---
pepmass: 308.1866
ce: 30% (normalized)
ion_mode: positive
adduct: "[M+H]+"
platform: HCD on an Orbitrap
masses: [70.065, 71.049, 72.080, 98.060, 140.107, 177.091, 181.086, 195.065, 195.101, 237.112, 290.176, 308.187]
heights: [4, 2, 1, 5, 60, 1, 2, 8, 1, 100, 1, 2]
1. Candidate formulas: C14H26FNO5 (-0.6 ppm), C17H25NO4 (+3.1 ppm), C15H30FNS2 (-3.4 ppm), C15H27F2NOS (+3.8 ppm), C15H22FN5O (-4.9 ppm); 8 CHNOPSFCl formulas within 5 ppm
2. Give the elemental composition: C17H25NO4
3. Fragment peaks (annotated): 237.112 C13H17O4+; 195.065 C10H11O4+; 140.107 C8H14NO+; 98.060 C5H8NO+; 70.065 C4H8N+
4. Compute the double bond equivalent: 6
5. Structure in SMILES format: COc1cc(OC)c(C(=O)CCCN2CCCC2)c(OC)c1
6. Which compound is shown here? Buflomedil
